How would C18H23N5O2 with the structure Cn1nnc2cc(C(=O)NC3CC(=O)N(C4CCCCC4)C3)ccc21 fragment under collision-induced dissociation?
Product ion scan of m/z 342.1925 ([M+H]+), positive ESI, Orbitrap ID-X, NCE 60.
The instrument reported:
55.054 13
56.049 5
83.085 9
84.044 100
104.049 4
132.044 7
166.122 8
177.077 10
